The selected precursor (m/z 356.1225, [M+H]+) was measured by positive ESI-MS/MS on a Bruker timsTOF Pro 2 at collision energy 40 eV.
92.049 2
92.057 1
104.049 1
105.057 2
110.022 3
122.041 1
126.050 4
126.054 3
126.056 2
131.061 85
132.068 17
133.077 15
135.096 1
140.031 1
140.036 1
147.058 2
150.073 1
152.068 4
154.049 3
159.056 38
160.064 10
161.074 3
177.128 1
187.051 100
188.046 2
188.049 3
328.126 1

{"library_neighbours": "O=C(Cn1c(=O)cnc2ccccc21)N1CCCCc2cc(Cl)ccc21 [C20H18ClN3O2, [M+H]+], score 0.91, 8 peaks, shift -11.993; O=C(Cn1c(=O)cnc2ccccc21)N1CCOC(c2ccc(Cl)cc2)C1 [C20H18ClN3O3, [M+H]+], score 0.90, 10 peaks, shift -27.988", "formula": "C16H16F3N3O3", "name": "2-(2-oxo-1,2-dihydroquinoxalin-1-yl)-N-(oxolan-3-yl)-N-(2,2,2-trifluoroethyl)acetamide", "smiles": "O=C(Cn1c(=O)cnc2ccccc21)N(CC(F)(F)F)C1CCOC1"}
